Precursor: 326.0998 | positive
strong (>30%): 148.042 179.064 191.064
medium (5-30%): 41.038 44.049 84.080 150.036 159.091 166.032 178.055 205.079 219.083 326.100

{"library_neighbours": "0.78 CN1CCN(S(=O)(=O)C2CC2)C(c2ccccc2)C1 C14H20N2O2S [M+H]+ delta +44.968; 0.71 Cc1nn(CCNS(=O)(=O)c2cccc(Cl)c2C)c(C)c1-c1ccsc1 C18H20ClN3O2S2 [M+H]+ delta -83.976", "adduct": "[M+H]+", "candidate_formulas": "C14H19N3O2S2 (+2.0 ppm), C8H17Cl2N9O (-2.4 ppm), C12H16N5O4P (-4.5 ppm), C9H20ClN7S2 (+4.6 ppm); 34 CHNOPSFCl formulas within 5 ppm", "formula": "C14H19N3O2S2", "fragments": "205.079 C11H13N2S+, 191.064 C10H11N2S+, 179.064 C9H11N2S+, 178.055 C9H10N2S+, 148.042 C5H10NO2S+, 44.049 C2H6N+, 41.038 C3H5+", "groups": "sulfonamide; thiophene; pyrazole", "smiles": "Cc1nn(CCNS(=O)(=O)C2CC2)c(C)c1-c1cccs1", "instrument": "Orbitrap ID-X", "collision_energy": "45% (normalized)"}
